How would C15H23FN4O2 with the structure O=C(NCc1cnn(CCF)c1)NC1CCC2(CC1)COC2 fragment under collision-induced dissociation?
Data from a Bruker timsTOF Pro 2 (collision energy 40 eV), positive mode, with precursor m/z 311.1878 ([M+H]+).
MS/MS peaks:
69.046 5 C3H5N2+
79.055 5 C6H7+
81.045 17 C4H5N2+
91.054 2 C7H7+
95.061 16 C5H7N2+
107.061 2 C6H7N2+
107.087 2
115.067 100 C5H8FN2+
127.067 98 C6H8FN2+
142.124 9 C8H16NO+
170.073 25 C7H9FN3O+
CCS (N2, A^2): 179.3
